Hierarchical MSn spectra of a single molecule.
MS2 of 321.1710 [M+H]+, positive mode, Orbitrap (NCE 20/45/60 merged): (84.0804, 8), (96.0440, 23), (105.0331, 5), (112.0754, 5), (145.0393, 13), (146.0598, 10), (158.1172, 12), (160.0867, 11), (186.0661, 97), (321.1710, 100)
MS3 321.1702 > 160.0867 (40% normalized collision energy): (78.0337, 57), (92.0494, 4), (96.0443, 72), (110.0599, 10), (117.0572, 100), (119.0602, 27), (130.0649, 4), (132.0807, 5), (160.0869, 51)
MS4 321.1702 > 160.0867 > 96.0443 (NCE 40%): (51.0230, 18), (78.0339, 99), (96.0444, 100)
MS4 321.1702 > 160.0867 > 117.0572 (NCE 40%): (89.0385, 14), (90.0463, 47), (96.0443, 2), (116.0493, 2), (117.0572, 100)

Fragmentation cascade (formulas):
C19H21N4O+ -(C10H11NO)-> C9H10N3+ -(CH3N2)-> C8H7N+
1. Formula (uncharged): C19H20N4O
2. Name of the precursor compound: N-mesityl-5-methyl-1-(2-pyridinyl)-1H-pyrazole-4-carboxamide
3. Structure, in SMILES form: Cc1cc(C)c(NC(=O)c2cnn(-c3ccccn3)c2C)c(C)c1
